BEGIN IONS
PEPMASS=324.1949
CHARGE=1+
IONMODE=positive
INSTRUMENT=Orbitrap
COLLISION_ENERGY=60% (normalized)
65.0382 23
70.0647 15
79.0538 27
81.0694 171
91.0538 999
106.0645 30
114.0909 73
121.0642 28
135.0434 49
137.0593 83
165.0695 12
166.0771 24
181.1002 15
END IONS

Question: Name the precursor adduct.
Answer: [M+H]+
Question: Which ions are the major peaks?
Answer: 137.0593 C8H9O2+, 91.0538 C7H7+, 81.0694 C6H9+
Question: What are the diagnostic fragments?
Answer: 91.0538 = benzyl/tropylium
Question: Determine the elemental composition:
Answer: C21H25NO2
Question: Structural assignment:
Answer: c1ccc(CN(Cc2ccccc2)C2CCC(C(=O)O)CC2)cc1
